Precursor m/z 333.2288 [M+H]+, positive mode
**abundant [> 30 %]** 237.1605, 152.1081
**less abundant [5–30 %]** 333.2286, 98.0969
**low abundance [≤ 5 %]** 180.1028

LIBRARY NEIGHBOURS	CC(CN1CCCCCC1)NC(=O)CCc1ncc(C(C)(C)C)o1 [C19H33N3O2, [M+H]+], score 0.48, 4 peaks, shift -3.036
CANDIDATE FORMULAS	C18H28N4O2 (+0.9 ppm), C17H32O6 (+4.9 ppm), C14H24N10 (+9.0 ppm); 14 CHNOPSFCl formulas within 10 ppm
FORMULA	C18H28N4O2
SMILES	CCN1CC(C(=O)N2CCCCC2Cn2nc(C)cc2C)CC1=O
INSTRUMENT	Bruker timsTOF Pro 2
COLLISION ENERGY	stepped 20/40/60 eV
CCS	176.9
